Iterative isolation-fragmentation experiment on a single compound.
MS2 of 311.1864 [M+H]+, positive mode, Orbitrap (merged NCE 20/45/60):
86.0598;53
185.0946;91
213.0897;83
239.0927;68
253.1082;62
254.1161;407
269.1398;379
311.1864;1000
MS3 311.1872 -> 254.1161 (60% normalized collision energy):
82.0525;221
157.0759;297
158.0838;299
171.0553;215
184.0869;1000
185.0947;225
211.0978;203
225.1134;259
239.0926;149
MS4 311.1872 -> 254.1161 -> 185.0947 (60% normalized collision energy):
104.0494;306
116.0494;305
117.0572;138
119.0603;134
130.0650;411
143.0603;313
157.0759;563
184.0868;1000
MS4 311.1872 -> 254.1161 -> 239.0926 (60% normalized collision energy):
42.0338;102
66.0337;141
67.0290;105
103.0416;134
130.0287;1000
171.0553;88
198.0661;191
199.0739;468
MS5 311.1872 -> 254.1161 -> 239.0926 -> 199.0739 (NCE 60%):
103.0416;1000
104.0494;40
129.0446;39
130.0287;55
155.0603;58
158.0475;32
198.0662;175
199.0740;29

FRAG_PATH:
C18H23N4O+ -(C4H9)-> C14H14N4O+ -(C3H3NO)-> C11H11N3+
C18H23N4O+ -(C4H9)-> C14H14N4O+ -(CH3)-> C13H11N4O+ -(C2H2N)-> C11H9N3O+
{"formula": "C18H22N4O", "smiles": "COc1ccccc1-c1c(C)nn2c(NC(C)C)cc(C)nc12"}
